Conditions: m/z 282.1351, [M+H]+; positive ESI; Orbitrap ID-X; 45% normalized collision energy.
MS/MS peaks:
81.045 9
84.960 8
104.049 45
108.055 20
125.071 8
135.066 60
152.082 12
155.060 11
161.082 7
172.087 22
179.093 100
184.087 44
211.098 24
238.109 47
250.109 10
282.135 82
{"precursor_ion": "C15H16N5O+", "fragments": "238.109 C13H12N5+, 172.087 C10H10N3+, 108.055 C5H6N3+", "formula": "C15H15N5O", "smiles": "c1ccc(-c2nccc(Nc3cnn(CCO)c3)n2)cc1"}
